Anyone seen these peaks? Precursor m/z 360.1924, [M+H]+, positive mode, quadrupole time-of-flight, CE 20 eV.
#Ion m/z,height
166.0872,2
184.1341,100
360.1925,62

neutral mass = 359.1845
formula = C19H25N3O4
fragments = 184.1341 C10H18NO2+
name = ethyl 1-[1-oxo-1-(3-oxo-1,2,3,4-tetrahydroquinoxalin-1-yl)propan-2-yl]piperidine-3-carboxylate
smiles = CCOC(=O)C1CCCN(C(C)C(=O)N2CC(=O)Nc3ccccc32)C1
